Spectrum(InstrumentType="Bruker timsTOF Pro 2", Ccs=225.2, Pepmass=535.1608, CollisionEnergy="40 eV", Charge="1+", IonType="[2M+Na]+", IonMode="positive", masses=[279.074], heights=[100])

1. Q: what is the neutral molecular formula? C14H12N2O3
2. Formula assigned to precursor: C28H24N4NaO6+
3. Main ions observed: 279.074 C14H12N2NaO3+
